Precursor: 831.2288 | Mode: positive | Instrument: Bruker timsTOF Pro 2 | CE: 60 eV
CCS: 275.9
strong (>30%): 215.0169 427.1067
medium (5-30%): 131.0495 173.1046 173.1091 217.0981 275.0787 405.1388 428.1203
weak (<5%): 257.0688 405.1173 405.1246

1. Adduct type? [2M+Na]+
2. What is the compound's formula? C23H20N2O3S
3. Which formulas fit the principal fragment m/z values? 173.1046 C9H14N2Na+; 131.0495 C9H7O+
4. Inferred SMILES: N1(C(=O)c2cc3c(s2)-c2ccccc2OC3)CCNC(=O)CC1c1ccccc1
5. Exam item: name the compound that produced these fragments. 7-phenyl-1-{4H-thieno[3,2-c]chromene-2-carbonyl}-1,4-diazepan-5-one
